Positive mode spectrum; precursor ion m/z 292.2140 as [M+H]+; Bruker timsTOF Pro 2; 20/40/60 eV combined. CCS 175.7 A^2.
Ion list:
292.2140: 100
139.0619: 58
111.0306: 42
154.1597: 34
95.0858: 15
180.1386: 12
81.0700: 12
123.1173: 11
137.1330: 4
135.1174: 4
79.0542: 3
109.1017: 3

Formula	C15H25N5O
Smiles	CCn1cc(NC(=O)N2CC3CCC(C)(C2)C3(C)C)nn1
